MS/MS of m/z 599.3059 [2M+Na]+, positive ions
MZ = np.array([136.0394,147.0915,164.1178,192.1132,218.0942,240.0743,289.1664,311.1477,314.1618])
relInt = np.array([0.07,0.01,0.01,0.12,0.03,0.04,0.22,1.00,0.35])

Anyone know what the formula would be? C15H20N4O2
Fragment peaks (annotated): 311.1477 C15H20N4NaO2+; 192.1132 C10H14N3O+; 136.0394 C7H6NO2+
Structure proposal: c1ncccc1N1CCCC(NC(=O)NC(C)C=C)C1=O
What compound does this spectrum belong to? 3-(but-3-en-2-yl)-1-[2-oxo-1-(pyridin-3-yl)piperidin-3-yl]urea
MS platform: Bruker timsTOF Pro 2
CE: stepped 20/40/60 eV
CCS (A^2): 233.8
